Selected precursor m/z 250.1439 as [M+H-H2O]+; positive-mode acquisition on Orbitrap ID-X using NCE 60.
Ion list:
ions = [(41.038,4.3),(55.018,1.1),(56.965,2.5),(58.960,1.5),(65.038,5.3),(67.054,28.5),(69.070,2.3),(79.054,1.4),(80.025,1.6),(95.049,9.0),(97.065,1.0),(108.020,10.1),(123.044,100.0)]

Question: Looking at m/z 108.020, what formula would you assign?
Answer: C6H4O2+
Question: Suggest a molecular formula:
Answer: C14H21NO4
Question: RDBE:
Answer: 5
Question: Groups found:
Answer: amide; alcohol; furan
Question: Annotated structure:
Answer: CCc1occc1C(=O)N(C)CC1(O)CCOCC1
